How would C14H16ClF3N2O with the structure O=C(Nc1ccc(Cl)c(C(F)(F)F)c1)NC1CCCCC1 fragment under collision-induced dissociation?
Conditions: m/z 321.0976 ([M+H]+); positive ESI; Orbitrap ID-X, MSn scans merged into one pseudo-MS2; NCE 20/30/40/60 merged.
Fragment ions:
+++ [over 30%]: 161.0445 [C7H6F3N+] / 196.0134 [C7H6ClF3N+] / 239.0193 [C8H7ClF3N2O+] / 321.0974 [C14H17ClF3N2O+] | ++ [5 to 30%]: 55.0541 [C4H7+] / 83.0853 [C6H11+] / 127.0182 / 201.9865 [C8H3ClF2NO+] / 219.0131 [C8H6ClF2N2O+] | + [up to 5%]: 111.0477 / 114.0274 / 141.0383 [C7H5F2N+] / 142.0461 [C7H6F2N+] / 143.0056 [C7H5ClF+] / 176.0072 [C7H5ClF2N+] / 193.9977 [C7H4ClF3N+] / 237.0235 [C11H7ClFN2O+] / 303.0852
